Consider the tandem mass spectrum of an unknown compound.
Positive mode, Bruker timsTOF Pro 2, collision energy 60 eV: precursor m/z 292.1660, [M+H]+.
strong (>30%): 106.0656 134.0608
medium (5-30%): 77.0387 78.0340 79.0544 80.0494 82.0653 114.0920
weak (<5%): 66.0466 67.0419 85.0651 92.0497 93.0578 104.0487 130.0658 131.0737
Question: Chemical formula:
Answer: C15H21N3O3
Question: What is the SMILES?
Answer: COCC1(C(N)=O)CCCN1C(=O)Cc1cccnc1C
